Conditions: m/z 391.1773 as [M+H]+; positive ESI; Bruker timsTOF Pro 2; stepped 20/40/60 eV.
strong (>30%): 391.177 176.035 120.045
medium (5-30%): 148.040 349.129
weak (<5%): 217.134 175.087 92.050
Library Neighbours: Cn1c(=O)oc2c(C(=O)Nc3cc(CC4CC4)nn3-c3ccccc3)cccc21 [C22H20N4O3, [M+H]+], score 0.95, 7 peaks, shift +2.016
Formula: C22H22N4O3
Fragments: 349.129 C19H17N4O3+; 176.035 C9H6NO3+; 148.040 C8H6NO2+; 120.045 C7H6NO+
Neutral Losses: C3H6 (propene) to 349.129
Rdbe: 14
Groups: amide, benzene ring, pyrazole
Smiles: Cc1ccc(-n2nc(C(C)C)cc2NC(=O)c2cccc3c2oc(=O)n3C)cc1
